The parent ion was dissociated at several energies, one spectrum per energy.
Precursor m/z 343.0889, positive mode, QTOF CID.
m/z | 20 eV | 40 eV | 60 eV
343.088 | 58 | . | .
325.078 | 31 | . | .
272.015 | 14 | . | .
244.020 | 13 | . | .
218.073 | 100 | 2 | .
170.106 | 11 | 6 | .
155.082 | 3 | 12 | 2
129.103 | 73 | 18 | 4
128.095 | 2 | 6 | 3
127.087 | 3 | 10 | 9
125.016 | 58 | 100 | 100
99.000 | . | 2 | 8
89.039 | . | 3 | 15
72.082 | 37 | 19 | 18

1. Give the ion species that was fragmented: [M+H]+
2. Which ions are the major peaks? 325.078 C15H18ClN2O2S+; 272.015 C11H11ClNO3S+; 244.020 C10H11ClNO2S+; 170.106 C8H14N2O2+; 155.082 C7H11N2O2+; 129.103 C6H13N2O+; 125.016 C7H6Cl+; 89.039 C7H5+
3. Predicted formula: C15H19ClN2O3S
4. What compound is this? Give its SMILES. O=C(CS(=O)Cc1ccccc1Cl)NCC(=O)N1CCCC1
